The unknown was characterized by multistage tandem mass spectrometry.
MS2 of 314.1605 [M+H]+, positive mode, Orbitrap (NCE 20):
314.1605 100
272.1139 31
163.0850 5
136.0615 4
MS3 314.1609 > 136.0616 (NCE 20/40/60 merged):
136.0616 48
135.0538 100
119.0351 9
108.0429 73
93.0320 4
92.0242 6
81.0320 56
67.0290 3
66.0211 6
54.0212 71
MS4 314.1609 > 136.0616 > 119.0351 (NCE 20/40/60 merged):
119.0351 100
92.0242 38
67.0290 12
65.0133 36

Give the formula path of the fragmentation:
C16H20N5O2+ -(C11H14O2)-> C5H6N5+ -(H3N)-> C5H3N4+
- What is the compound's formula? C16H19N5O2
- Elucidated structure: CC(C)Oc1ccc(OCCn2cnc3c(N)ncnc32)cc1
